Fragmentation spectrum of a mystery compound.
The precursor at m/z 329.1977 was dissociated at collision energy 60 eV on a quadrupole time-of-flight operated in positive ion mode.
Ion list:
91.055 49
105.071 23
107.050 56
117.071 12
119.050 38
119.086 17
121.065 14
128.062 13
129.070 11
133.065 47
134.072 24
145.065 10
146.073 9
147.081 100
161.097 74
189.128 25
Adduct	[M+H]+
Formula	C18H24N4O2
Smiles	CCC(NC(=O)CCn1cncn1)c1ccc2c(c1)CC(C)(C)O2
